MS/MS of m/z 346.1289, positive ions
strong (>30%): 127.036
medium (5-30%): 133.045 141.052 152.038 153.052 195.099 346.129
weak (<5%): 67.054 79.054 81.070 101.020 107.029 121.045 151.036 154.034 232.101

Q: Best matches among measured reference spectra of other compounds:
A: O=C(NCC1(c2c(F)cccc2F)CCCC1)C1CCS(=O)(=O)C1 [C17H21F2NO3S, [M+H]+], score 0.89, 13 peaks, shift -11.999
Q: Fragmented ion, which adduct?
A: [M+H]+
Q: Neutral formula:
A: C16H21F2NO3S
Q: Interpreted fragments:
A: 153.052 C9H7F2+, 152.038 C4H10NO3S+, 127.036 C7H5F2+
Q: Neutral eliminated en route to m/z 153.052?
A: C7H15NO3S
Q: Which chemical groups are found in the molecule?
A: amide, sulfone, benzene ring, aryl fluoride
Q: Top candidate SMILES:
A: CCS(=O)(=O)CC(=O)NCC1(c2c(F)cccc2F)CCCC1
Q: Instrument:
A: Bruker timsTOF Pro 2
Q: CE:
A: stepped 20/40/60 eV
Q: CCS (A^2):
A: 174.6
